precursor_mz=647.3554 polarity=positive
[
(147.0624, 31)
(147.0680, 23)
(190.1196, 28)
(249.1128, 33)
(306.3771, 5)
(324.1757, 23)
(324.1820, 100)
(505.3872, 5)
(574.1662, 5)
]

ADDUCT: [2M+H]+
NEUTRAL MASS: 323.1746
FORMULA: C18H21N5O
FRAGMENTS: 324.1820 C18H22N5O+; 249.1128 C15H13N4+; 147.0680 C7H7N4+
RDBE: 11
SMILES: CN(CC1OCCN(C)C1c1ccccc1)c1cnc(C#N)cn1
INSTRUMENT: Bruker timsTOF Pro 2
COLLISION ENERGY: 40 eV
CCS: 255.4
